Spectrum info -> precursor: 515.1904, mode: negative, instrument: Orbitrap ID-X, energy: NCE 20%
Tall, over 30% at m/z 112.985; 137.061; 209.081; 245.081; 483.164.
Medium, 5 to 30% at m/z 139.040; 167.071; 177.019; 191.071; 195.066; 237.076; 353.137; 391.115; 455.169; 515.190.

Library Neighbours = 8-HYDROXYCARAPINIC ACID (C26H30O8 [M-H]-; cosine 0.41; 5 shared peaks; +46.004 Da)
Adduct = [M-H]-
Neutral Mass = 516.1995
Candidate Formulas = C18H31F3N6O6S (-0.2 ppm), C15H29F5N6O8 (+1.9 ppm), C27H32O10 (-3.6 ppm), C30H35Cl2FO2 (-4.1 ppm); 200 CHNOPSFCl formulas within 5 ppm
Formula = C27H32O10
Neutral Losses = CH4O (methanol) to 483.164
Class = Lipids and lipid-like molecules > Fatty Acyls > Eicosanoids
Np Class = Terpenoids > Triterpenoids
Smiles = COC(=O)C(O)C1C2(C)CC3(O)C(C(=O)C2O)C24OC25CC(=O)OC(c2ccoc2)C5(C)CCC4C13C
Main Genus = Khaya
